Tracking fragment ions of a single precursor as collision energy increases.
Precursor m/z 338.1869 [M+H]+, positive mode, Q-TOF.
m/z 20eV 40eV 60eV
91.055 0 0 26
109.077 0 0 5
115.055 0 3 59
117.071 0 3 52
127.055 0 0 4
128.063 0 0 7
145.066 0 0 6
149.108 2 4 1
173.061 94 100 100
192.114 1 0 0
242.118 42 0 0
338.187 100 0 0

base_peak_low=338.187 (C20H24N3O2+); base_peak_high=173.061 (C11H9O2+)
Fragmentation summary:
242.118 C15H16NO2+; 173.061 C11H9O2+; 117.071 C9H9+; 115.055 C9H7+
Anyone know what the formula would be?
C20H23N3O2
Enter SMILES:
Cc1n[nH]c(C)c1C1CCCN1C(=O)c1oc2c(C)cccc2c1C
